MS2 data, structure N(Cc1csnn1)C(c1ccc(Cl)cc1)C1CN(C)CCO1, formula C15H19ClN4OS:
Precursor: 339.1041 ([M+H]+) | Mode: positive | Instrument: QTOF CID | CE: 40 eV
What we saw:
+++ >30%:
99.069
++ 5-30%:
70.996 / 98.061 / 125.016 / 128.028 / 224.084
+ <5%:
70.066 / 71.074 / 84.045
